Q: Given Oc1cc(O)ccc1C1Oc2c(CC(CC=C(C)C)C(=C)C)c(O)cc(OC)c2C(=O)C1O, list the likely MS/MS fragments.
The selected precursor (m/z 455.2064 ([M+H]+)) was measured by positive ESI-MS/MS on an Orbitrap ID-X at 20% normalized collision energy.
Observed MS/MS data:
# Peak m/z|Rel. Int.
123.044|14
153.054|22
179.034|67
197.044|11
209.044|9
277.181|7
285.076|9
303.160|100
313.072|9
